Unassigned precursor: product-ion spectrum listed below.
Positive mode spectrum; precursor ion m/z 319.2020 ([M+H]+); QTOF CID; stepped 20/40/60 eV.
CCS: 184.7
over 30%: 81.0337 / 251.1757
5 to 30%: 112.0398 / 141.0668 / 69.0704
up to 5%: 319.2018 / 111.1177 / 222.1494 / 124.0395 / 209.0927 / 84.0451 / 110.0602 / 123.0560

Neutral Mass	318.1943
Precursor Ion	C18H27N2O3+
Fragments	251.1757 C14H23N2O2+; 141.0668 C6H9N2O2+; 112.0398 C5H6NO2+; 111.1177 C8H15+; 81.0337 C5H5O+; 69.0704 C5H9+
Formula	C18H26N2O3
Rdbe	7
Groups	amide, lactam, furan, long alkyl chain
Name	N-cyclooctyl-1-[(furan-2-yl)methyl]-5-oxopyrrolidine-3-carboxamide
Smiles	O=C(NC1CCCCCCC1)C1CC(=O)N(Cc2ccco2)C1
